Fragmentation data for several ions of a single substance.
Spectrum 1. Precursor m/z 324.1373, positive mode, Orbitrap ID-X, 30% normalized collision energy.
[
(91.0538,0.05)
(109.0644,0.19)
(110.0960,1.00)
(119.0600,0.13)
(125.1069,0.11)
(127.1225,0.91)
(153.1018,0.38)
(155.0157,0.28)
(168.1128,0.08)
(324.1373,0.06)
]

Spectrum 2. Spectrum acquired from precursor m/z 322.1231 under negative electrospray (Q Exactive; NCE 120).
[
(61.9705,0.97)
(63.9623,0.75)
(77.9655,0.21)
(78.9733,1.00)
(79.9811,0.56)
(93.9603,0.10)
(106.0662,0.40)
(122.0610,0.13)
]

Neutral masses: 323.1300 from 324.1373 as [M+H]+; 323.1304 from 322.1231 as [M-H]-.
{"formula": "C15H21N3O3S", "fragments": "from the [M+H]+ precursor, 155.0157 C7H7O2S+; 153.1018 C8H13N2O+; 127.1225 C7H15N2+; 119.0600 C7H7N2+; 110.0960 C7H12N+", "smiles": "Cc1ccc(S(=O)(=O)NC(=O)NN2CC3CCCC3C2)cc1", "name": "gliclazide"}
